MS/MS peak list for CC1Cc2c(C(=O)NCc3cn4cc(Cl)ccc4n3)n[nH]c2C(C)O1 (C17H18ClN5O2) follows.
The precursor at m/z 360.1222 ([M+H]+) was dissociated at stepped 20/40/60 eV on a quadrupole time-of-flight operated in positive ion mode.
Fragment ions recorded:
strong (>30%): 139.006 165.022 [C8H6ClN2+] 360.123 [C17H19ClN5O2+]
medium (5-30%): 111.995 135.056 [C7H7N2O+] 179.082 [C9H11N2O2+]
Collision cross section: 190.2
